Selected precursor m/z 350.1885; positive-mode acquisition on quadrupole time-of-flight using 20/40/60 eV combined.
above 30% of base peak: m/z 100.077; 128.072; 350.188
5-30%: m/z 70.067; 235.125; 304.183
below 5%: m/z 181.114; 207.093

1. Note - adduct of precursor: [M+H]+
2. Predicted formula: C18H24FN3O3
3. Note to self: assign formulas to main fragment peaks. 304.183 C17H23FN3O+; 235.125 C13H16FN2O+; 128.072 C6H10NO2+; 100.077 C5H10NO+; 70.067 C4H8N+
4. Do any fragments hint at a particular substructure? 70.067 = pyrrolinium (proline/pyrrolidine immonium)
5. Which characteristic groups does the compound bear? carboxylic acid; amide; tertiary amine; aniline nitrogen; benzene ring; piperazine; pyrrolidine
6. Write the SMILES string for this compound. N1(C(=O)CCN2CCCC2C(=O)O)CCN(c2ccc(F)cc2)CC1
7. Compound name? 1-{3-[4-(4-fluorophenyl)piperazin-1-yl]-3-oxopropyl}pyrrolidine-2-carboxylic acid
